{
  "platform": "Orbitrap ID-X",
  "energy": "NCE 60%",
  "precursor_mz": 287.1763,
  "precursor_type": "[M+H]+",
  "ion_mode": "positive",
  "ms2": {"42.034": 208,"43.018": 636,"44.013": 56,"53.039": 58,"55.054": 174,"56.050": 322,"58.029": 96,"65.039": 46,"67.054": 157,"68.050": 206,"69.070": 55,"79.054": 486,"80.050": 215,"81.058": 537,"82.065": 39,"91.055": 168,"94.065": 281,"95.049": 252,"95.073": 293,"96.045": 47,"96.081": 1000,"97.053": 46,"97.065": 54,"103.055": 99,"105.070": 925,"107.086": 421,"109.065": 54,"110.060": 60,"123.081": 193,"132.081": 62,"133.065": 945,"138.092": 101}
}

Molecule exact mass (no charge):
286.1681
State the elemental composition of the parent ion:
C17H23N2O2+
Label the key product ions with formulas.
133.065 C9H9O+, 107.086 C8H11+, 105.070 C8H9+, 96.081 C6H10N+, 81.058 C5H7N+
Write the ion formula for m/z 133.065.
C9H9O+
What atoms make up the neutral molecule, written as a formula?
C17H22N2O2
rdbe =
8
Functional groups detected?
amide, benzene ring
Elucidated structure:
CCC(NC(=O)c1ccc(C)cc1C)c1c(C)noc1C
